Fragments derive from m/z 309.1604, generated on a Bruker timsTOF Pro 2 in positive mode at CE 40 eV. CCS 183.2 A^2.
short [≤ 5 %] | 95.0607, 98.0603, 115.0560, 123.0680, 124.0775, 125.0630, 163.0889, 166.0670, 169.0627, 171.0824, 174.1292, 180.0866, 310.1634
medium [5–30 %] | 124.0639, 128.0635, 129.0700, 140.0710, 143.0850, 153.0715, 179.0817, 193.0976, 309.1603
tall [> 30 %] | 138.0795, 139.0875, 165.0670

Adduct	[M+H]+
Neutral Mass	308.1525
Precursor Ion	C19H21N2O2+
Formula	C19H20N2O2
Smiles	C1C(C(=O)Nc2cn(C)c(=O)cc2C)C12CCc1ccccc12
